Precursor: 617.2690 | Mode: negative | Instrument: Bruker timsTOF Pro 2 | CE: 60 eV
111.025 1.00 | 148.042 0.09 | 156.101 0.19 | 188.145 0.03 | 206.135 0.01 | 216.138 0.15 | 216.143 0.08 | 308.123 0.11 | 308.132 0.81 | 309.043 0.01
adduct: [2M-H]-
formula: C16H20FNO4
smiles: O=C(O)CC1CCCN(C(=O)COc2ccccc2F)CC1
name: 2-{1-[2-(2-fluorophenoxy)acetyl]azepan-4-yl}acetic acid
